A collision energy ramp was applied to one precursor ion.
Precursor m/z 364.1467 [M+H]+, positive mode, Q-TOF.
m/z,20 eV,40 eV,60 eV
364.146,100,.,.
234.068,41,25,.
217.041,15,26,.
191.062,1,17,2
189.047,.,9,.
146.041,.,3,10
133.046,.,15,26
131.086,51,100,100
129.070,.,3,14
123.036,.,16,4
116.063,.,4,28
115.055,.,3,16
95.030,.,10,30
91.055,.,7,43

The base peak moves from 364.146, C21H19FN3O2+, at the lowest energy to 131.086, C10H11+, at the highest.
Fragments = 234.068 C11H9FN3O2+, 217.041 C11H6FN2O2+, 191.062 C10H8FN2O+, 131.086 C10H11+, 115.055 C9H7+, 95.030 C6H4F+
Formula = C21H18FN3O2
Smiles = c1cc(C)cc2c1C(NC(=O)c1ccc(=O)n(-c3ccc(F)cc3)n1)CC2
Name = 1-(4-fluorophenyl)-N-(5-methyl-2,3-dihydro-1H-inden-1-yl)-6-oxo-1,6-dihydropyridazine-3-carboxamide
